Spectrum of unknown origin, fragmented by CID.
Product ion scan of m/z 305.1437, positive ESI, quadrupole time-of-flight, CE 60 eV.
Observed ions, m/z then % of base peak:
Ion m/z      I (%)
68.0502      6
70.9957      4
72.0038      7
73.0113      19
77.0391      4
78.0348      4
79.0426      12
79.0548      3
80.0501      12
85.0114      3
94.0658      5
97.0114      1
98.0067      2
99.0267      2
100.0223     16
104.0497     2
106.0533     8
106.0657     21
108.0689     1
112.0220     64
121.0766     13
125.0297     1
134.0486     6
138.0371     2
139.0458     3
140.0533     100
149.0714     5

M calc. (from [M+H]+): 305.1437 - 1.0073 = 304.1364 Da
10 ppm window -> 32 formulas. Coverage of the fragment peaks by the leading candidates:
C12H21FN4O2S -1.6 ppm, 100%
C15H20N4OS +2.1 ppm, 100%
C13H25N2O2PS -3.3 ppm, 100%
Tie-break: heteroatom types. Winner C15H20N4OS (+2.1 ppm, RDBE 8); runner-up C12H21FN4O2S needs more element kinds.
Major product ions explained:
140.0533 C7H10NS+, loss of C8H11N3O
121.0766 C7H9N2+, loss of C8H12N2OS
112.0220 C5H6NS+, loss of C10H15N3O
106.0657 C7H8N+, loss of C8H13N3OS
100.0223 C4H6NS+, loss of C11H15N3O
80.0501 C5H6N+, loss of C10H15N3OS
79.0426 C5H5N+, loss of C10H16N3OS
Best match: 3-[1-(4-methyl-1,3-thiazol-2-yl)propyl]-1-[1-(pyridin-4-yl)ethyl]urea (C15H20N4OS), SMILES CCC(NC(=O)NC(C)c1ccncc1)c1nc(C)cs1
